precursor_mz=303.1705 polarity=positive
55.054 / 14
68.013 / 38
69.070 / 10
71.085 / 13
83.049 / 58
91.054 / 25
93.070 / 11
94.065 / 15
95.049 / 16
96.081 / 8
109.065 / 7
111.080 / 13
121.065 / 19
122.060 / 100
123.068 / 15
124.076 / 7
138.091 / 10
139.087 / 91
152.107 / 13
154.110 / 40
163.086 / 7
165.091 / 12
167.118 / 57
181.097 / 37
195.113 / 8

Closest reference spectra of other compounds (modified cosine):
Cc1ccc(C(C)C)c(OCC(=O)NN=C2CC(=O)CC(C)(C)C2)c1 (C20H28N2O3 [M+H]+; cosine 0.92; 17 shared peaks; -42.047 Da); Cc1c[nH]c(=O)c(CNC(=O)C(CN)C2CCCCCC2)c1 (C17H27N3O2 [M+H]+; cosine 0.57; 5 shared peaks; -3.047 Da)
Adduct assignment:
[M+H]+
Formulas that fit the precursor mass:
C17H22N2O3 (+0.6 ppm), C15H24F2N2S (+1.3 ppm), C14H23FN2O4 (-3.2 ppm), C11H23N6O2P (+4.0 ppm); 13 CHNOPSFCl formulas within 5 ppm
Elemental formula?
C17H22N2O3
Output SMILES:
Cc1ccccc1OCC(=O)NN=C1CC(=O)CC(C)(C)C1
Instrument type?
Orbitrap ID-X
Collision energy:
60% (normalized)
